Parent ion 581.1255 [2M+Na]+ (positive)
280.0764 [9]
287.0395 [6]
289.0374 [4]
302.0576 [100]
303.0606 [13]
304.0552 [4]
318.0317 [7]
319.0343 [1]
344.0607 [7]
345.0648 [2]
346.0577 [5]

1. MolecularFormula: C12H13N3O3S
2. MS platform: Bruker timsTOF Pro 2
3. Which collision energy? stepped 20/40/60 eV
4. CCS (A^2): 224.9
